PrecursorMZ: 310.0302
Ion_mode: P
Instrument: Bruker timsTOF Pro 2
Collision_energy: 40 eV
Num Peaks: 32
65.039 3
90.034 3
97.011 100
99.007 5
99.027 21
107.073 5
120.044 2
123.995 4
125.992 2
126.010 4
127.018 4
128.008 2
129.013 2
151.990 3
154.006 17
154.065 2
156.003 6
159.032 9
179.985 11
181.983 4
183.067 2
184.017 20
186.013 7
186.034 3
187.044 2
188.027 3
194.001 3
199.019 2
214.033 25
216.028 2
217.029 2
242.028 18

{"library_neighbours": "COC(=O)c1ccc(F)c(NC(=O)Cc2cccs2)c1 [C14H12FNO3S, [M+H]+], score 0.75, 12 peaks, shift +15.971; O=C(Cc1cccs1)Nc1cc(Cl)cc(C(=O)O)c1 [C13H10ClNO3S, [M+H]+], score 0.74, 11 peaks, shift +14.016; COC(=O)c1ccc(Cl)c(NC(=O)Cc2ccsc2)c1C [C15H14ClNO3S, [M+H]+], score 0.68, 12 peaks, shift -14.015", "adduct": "[M+H]+", "formula": "C14H12ClNO3S", "fragments": "214.033 C12H8NOS+, 99.027 C5H7S+, 97.011 C5H5S+", "smiles": "c1(NC(=O)Cc2cccs2)cc(C(=O)OC)ccc1Cl"}
